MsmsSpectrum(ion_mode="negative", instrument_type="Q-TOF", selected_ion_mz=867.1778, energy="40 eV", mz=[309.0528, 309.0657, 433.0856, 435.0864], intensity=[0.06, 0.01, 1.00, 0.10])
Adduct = [2M-H]-
Formula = C18H18F4N2O4S
Precursor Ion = C36H35F8N4O8S2-
Rdbe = 9
Name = 4-{[(3-fluoro-4-methoxyphenyl)methyl](methyl)sulfamoyl}-N-(2,2,2-trifluoroethyl)benzamide
Smiles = c1cc(S(=O)(=O)N(C)Cc2ccc(OC)c(F)c2)ccc1C(=O)NCC(F)(F)F
